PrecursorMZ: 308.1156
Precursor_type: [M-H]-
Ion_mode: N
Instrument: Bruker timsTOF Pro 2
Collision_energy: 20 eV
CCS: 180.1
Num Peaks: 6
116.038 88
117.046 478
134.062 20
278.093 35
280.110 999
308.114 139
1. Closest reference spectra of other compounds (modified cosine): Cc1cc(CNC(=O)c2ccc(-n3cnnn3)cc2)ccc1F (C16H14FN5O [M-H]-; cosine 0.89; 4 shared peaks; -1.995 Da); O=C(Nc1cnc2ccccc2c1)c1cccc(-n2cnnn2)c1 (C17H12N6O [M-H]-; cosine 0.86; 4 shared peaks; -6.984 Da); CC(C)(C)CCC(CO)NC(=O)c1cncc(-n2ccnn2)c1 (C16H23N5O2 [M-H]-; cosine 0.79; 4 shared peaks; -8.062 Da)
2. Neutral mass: 309.1226
3. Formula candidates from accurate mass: C16H15N5O2 (+1.0 ppm), C10H17F2N5O4 (-6.4 ppm), C10H20ClN5O4 (+8.1 ppm), C13H19N5O2S (-9.9 ppm); 31 CHNOPSFCl formulas within 10 ppm
4. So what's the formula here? C16H15N5O2
5. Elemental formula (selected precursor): C16H14N5O2-
6. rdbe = 12
7. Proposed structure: O=C(NCc1cccc(CO)c1)c1cccc(-n2cnnn2)c1
